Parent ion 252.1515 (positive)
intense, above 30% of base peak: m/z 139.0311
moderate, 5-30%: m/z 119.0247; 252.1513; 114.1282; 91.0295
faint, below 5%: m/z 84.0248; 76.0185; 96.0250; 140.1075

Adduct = [M+H]+
Neutral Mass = 251.1434
Candidate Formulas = C10H19F2N3O2 (-1.2 ppm), C11H23FNO2P (-3.3 ppm), C13H18FN3O (+3.3 ppm), C12H23ClFNO (-4.0 ppm); 8 CHNOPSFCl formulas within 10 ppm
Formula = C13H18FN3O
Smiles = N(C(=O)N1CCCCC(C)C1)c1ccc(F)nc1
Name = N-(6-fluoropyridin-3-yl)-3-methylazepane-1-carboxamide
Instrument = Bruker timsTOF Pro 2
Collision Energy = 20/40/60 eV combined
Ccs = 160.4
